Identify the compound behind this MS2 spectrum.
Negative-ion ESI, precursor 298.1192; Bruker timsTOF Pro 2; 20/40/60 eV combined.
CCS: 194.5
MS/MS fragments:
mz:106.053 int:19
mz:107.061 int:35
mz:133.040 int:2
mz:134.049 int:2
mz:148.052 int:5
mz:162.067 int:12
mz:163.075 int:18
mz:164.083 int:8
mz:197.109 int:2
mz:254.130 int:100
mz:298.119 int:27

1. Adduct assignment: [M-H]-
2. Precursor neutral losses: CO2 (carbon dioxide) to 254.130
3. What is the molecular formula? C16H17N3O3
4. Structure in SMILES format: Cc1ncc(C(=O)N(C)Cc2ccc(C(=O)O)cc2)c(C)n1
